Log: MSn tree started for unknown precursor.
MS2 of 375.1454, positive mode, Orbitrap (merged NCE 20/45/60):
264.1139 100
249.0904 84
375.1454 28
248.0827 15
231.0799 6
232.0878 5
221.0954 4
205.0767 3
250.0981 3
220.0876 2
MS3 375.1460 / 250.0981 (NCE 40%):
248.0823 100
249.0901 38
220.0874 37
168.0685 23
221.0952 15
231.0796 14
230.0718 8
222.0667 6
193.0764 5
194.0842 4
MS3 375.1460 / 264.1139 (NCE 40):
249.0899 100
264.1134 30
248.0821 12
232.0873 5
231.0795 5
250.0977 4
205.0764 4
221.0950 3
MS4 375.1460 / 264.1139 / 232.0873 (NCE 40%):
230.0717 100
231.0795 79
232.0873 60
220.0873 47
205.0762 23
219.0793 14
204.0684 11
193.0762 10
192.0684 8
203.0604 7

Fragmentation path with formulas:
C21H19N4O3+, minus C6H7NO2 gives C15H12N3O+
C21H19N4O3+, minus C5H5NO2 gives C16H14N3O+, minus CH4O gives C15H10N3+
Adduct	[M+H]+
Formula	C21H18N4O3
Name	nmdpef
Smiles	COc1ccc2c(n1)c(CCNC(=O)c1ccco1)c1n2Cc2cccnc2-1
